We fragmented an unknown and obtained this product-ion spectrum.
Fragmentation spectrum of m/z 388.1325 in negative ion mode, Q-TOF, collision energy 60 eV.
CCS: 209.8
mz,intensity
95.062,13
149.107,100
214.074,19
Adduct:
[M-H]-
Proposed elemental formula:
C19H23N3O4S
Substructure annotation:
carboxylic acid; sulfonamide; benzene ring; imidazole
Predicted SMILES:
CCc1nc(S(=O)(=O)N2Cc3ccccc3CC2C(=O)O)cn1CC1CC1
